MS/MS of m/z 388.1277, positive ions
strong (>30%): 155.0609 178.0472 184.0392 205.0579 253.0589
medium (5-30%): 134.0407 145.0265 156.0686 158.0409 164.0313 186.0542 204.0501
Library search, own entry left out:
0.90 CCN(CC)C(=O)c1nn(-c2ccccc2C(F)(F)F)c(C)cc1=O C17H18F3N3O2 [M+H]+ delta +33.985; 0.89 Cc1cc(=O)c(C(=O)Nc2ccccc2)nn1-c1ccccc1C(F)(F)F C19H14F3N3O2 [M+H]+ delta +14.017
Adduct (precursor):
[M+H]+
Determine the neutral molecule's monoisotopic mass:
387.1195
Possible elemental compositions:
C17H26ClN3OS2 (-0.4 ppm), C22H20ClF2NO (+0.7 ppm), C20H16F3N3O2 (+2.5 ppm), C14H21ClF3N3O4 (+8.2 ppm), C12H18FN9O3S (-8.6 ppm); 131 CHNOPSFCl formulas within 10 ppm
Formula:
C20H16F3N3O2
Peak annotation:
253.0589 C12H8F3N2O+; 156.0686 C10H8N2+; 155.0609 C10H7N2+; 145.0265 C7H4F3+
Identify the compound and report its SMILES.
Cc1cc(=O)c(C(=O)N(C)c2ccccc2)nn1-c1ccccc1C(F)(F)F
Library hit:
N,6-dimethyl-4-oxo-N-phenyl-1-[2-(trifluoromethyl)phenyl]-1,4-dihydropyridazine-3-carboxamide
Instrument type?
Bruker timsTOF Pro 2
CE:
60 eV
CCS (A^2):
173.1
